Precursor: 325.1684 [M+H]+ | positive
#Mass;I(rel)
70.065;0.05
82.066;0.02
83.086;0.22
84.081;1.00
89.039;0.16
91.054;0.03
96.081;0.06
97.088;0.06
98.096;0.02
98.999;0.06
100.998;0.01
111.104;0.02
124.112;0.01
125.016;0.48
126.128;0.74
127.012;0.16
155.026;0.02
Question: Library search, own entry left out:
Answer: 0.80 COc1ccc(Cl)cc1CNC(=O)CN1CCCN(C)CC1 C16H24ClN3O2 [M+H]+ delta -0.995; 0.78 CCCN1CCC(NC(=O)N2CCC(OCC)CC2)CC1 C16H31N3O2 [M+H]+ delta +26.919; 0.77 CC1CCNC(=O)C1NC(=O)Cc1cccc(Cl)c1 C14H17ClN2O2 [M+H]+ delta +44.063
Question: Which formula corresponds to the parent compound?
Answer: C17H25ClN2O2
Question: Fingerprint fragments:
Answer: 125.016 = chlorobenzyl, 91.054 = benzyl/tropylium, 84.081 = tetrahydropyridinium (piperidine type)
Question: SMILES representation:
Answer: Clc1ccc(OC)c(CNC(=O)CN2CCC(C)C(C)C2)c1
Question: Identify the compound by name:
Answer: N-[(5-chloro-2-methoxyphenyl)methyl]-2-(3,4-dimethylpiperidin-1-yl)acetamide
Question: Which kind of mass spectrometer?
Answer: Bruker timsTOF Pro 2
Question: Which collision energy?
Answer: 60 eV
Question: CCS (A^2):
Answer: 184.4
